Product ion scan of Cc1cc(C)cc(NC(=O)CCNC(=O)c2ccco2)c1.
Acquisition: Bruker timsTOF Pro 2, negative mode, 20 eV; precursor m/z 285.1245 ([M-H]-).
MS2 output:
strong (>30%): 285.1251 174.0923 110.0248
medium (5-30%): 217.0981 120.0825
